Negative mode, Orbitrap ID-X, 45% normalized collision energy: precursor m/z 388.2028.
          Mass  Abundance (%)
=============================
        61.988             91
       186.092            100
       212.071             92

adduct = [M-H]-
formula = C24H27N3O2
fragments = 212.071 C13H10NO2-, 186.092 C12H12NO-
smiles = c12cc(C)ccc1cc(CCC(=O)NCCN1CCc3ccccc3C1)c(=O)[nH]2
name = 3-(2-HYDROXY-7-METHYLQUINOLIN-3-YL)-N-[2-(1,2,3,4-TETRAHYDROISOQUINOLIN-2-YL)ETHYL]PROPANAMIDE
